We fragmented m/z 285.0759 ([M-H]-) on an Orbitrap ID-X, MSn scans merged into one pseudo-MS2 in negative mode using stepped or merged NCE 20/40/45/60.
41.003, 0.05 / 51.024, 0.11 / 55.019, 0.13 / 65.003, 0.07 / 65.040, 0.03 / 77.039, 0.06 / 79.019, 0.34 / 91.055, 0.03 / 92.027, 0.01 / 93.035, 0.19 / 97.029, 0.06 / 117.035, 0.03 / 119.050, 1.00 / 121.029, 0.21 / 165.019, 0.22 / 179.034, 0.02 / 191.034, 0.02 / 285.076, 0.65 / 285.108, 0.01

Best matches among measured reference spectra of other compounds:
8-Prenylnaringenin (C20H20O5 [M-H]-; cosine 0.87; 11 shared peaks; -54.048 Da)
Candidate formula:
C16H14O5
Note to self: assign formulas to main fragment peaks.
165.019 C8H5O4-; 121.029 C7H5O2-; 119.050 C8H7O-; 97.029 C5H5O2-; 93.035 C6H5O-; 79.019 C5H3O-; 77.039 C6H5-; 55.019 C3H3O-
Compound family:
Phenylpropanoids and polyketides > Flavonoids
Name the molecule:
Poriol
Structure, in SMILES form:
Cc1c(O)cc2c(c1O)C(=O)CC(c1ccc(O)cc1)O2
